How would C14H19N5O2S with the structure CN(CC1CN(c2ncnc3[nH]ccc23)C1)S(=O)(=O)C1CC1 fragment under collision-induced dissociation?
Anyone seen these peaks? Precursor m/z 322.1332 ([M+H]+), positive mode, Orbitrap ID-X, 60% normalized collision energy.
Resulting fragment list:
{56.0494; 3 | 70.0649; 3 | 118.0399; 4 | 146.0713; 4 | 147.0665; 38 | 158.0712; 11 | 159.0665; 76 | 173.0823; 100 | 174.0901; 12 | 187.0981; 2 | 216.1246; 2}
